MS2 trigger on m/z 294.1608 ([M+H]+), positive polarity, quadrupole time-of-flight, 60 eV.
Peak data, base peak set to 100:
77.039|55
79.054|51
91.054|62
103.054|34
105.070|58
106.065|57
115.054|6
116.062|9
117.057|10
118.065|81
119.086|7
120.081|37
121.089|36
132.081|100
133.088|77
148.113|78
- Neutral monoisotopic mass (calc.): 293.1528
- Report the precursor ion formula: C18H20N3O+
- Which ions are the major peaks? 148.113 C10H14N+, 133.088 C9H11N+, 132.081 C9H10N+, 118.065 C8H8N+, 106.065 C7H8N+, 105.070 C8H9+, 91.054 C7H7+, 77.039 C6H5+
- Any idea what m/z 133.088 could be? C9H11N+
- Neutral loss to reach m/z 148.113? C8H6N2O
- Diagnostic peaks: 77.039 = phenyl
- What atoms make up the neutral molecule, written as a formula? C18H19N3O
- Unsaturation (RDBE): 11
- Groups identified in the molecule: amide; aniline nitrogen; nitrile; benzene ring
- Structure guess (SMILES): Cc1cc(C)cc(NC(C)C(=O)Nc2cccc(C#N)c2)c1
- Name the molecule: N-(3-cyanophenyl)-2-[(3,5-dimethylphenyl)amino]propanamide
